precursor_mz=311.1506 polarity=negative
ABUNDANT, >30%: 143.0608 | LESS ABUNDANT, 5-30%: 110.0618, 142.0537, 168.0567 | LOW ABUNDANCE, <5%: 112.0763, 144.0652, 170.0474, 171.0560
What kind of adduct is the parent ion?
[M-H]-
Formulas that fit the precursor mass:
C14H24ClF3N2 (-0.4 ppm), C17H28OS2 (-0.9 ppm), C17H20N4O2 (-2.4 ppm), C13H16N10 (+6.2 ppm); 31 CHNOPSFCl formulas within 10 ppm
Neutral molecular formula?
C17H20N4O2
In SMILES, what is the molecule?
NC(=O)C1(CNC(=O)c2c[nH]c(-c3ccccc3)n2)CCCC1
What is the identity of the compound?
N-[(1-carbamoylcyclopentyl)methyl]-2-phenyl-1H-imidazole-4-carboxamide
Instrument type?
Bruker timsTOF Pro 2
Collision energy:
60 eV
CCS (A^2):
184.0
